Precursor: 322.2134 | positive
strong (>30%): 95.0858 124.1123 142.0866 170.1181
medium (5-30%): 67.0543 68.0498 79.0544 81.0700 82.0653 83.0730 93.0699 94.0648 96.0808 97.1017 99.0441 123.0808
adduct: [M+H]+
candidate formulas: C15H32NO4P (-2.4 ppm), C17H27N3O3 (+2.7 ppm), C17H27F4N (-5.7 ppm), C14H31N3O3S (-7.7 ppm), C17H30ClF2N (+8.2 ppm); 15 CHNOPSFCl formulas within 10 ppm
formula: C17H27N3O3
rdbe: 6
smiles: CC1CC(C(=O)O)CC(C)N1Cc1noc(C2CCCCC2)n1
name: 1-[(5-cyclohexyl-1,2,4-oxadiazol-3-yl)methyl]-2,6-dimethylpiperidine-4-carboxylic acid
instrument: Bruker timsTOF Pro 2
collision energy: 60 eV
ccs: 182.3
